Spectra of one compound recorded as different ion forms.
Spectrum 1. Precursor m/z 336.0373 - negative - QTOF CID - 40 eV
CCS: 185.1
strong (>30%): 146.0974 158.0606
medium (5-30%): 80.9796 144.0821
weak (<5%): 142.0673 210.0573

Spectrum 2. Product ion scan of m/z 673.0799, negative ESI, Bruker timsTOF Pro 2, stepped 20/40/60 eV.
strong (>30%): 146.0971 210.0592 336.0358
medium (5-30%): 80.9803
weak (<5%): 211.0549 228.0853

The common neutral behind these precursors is 337.0446 from 336.0373 as [M-H]-, 337.0436 from 673.0799 as [2M-H]-.
1. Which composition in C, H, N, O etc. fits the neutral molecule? C15H15NO4S2
2. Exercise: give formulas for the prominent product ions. from the [M-H]- precursor, 146.0974 C10H12N-; 144.0821 C10H10N-; 80.9796 C4HS-
3. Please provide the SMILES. Cc1ccc2c(c1)CCCN2S(=O)(=O)c1cc(C(=O)O)cs1
